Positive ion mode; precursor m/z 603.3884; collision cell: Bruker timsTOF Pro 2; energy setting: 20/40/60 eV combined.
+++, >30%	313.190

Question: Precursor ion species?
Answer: [2M+Na]+
Question: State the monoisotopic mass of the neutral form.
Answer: 290.1994
Question: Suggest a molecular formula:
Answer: C17H26N2O2
